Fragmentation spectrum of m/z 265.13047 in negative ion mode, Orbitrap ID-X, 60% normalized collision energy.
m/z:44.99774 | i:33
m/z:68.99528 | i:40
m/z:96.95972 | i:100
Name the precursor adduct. [M-H]-
Neutral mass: 266.1379
Based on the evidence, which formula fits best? C12H18N4O3
Formula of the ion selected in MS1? C12H17N4O3-
Predicted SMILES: COc1ccnc(N2CCN(C(C)C(=O)O)CC2)n1
